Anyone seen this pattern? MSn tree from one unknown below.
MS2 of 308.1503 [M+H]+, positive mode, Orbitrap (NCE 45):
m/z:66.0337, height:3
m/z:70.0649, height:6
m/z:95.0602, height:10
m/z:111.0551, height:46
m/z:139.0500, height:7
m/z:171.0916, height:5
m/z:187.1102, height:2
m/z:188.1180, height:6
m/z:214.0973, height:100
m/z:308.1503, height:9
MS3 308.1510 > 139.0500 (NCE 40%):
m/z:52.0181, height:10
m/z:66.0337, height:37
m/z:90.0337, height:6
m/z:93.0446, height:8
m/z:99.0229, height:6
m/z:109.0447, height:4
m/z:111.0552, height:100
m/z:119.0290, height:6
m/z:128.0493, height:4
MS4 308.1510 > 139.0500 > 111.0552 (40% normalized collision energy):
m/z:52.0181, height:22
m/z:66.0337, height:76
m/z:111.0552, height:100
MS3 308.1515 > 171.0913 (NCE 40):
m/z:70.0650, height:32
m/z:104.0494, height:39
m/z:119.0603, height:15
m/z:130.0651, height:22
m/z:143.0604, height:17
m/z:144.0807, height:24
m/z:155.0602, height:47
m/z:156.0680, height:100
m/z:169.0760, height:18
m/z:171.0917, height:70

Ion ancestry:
C17H18N5O+ -(C6H7N3O)-> C11H11N2+
Provide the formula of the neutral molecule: C17H17N5O
SMILES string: c1(-c2nc(C)c(C)[nH]2)cccc(NC(=O)c2cnc(C)cn2)c1
